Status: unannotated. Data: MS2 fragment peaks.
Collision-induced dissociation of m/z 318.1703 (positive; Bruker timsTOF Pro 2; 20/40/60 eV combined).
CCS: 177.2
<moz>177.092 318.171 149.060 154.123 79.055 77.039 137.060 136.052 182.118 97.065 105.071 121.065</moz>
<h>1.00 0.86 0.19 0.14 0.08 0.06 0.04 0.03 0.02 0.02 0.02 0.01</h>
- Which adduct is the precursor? [M+H]+
- Formula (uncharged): C18H23NO4
- Structure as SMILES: CC(C)(C(=O)NC1CC2CCC1O2)c1ccc2c(c1)OCCO2
- Name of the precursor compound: 2-(2,3-dihydro-1,4-benzodioxin-6-yl)-2-methyl-N-[(1S,2R,4R)-7-oxabicyclo[2.2.1]heptan-2-yl]propanamide
